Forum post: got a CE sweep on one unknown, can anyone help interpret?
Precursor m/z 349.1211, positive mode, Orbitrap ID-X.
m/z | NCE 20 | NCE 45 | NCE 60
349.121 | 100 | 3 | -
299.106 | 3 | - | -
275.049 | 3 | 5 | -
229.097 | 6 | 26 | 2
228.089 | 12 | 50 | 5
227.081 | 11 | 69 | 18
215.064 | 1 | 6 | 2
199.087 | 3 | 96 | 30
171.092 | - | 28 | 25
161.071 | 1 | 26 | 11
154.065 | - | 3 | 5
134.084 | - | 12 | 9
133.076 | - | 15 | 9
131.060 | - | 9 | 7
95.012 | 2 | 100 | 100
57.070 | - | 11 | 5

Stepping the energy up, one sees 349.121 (C17H21N2O4S+) lose its lead to 95.012 (C5H3O2+).
Give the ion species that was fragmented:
[M+H]+
Determine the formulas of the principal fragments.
229.097 C13H13N2O2+, 228.089 C13H12N2O2+, 227.081 C13H11N2O2+, 199.087 C12H11N2O+, 171.092 C11H11N2+, 161.071 C9H9N2O+, 134.084 C8H10N2+, 133.076 C8H9N2+
Best-fit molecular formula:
C17H20N2O4S
SMILES:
CC(C)CS(=O)(=O)Nc1ccc2c(c1)N(C(=O)c1ccco1)CC2
